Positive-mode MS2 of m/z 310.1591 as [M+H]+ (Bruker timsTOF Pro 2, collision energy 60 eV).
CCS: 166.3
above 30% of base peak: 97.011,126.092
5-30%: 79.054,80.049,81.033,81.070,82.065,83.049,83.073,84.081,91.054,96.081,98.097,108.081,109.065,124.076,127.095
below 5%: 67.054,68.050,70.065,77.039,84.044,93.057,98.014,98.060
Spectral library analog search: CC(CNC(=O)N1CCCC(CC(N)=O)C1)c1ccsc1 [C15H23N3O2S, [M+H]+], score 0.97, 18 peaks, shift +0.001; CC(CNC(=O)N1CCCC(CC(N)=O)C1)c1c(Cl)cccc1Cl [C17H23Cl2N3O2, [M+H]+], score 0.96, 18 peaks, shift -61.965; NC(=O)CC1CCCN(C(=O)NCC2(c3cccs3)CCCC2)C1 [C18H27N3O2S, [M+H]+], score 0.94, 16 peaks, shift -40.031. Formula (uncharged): C15H23N3O2S. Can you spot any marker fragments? 84.081 = tetrahydropyridinium (piperidine type). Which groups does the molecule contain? amide; urea; piperidine; thiophene. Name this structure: 3-(carbamoylmethyl)-N-[1-(thiophen-3-yl)propan-2-yl]piperidine-1-carboxamide. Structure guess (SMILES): CC(Cc1ccsc1)NC(=O)N1CCCC(CC(N)=O)C1.
